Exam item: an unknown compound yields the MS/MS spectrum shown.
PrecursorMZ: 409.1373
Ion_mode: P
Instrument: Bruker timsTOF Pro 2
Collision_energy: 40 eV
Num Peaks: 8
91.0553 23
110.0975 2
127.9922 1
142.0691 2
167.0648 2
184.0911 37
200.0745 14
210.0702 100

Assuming [M+H]+, what neutral mass results? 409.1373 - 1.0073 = 408.1300 Da.
formula_candidates=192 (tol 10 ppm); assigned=C18H24N4O3S2; error=+2.6 ppm; rdbe=9
Can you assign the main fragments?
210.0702 C9H12N3OS+, loss of C9H13NO2S
200.0745 C9H14NO2S+, loss of C9H11N3OS
184.0911 C8H14N3S+, loss of C10H11NO3S
91.0553 C7H7+, loss of C11H18N4O3S2; benzyl/tropylium
Q: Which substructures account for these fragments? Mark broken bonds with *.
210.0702 *C(=O)Nc1nnc(C2CCCCC2)s1
200.0745 *NCCS(=O)(=O)Cc1ccccc1
184.0911 *Nc1nnc(C2CCCCC2)s1
91.0553 *Cc1ccccc1
The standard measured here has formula C18H24N4O3S2 and structure O=C(NCCS(=O)(=O)Cc1ccccc1)Nc1nnc(C2CCCCC2)s1.
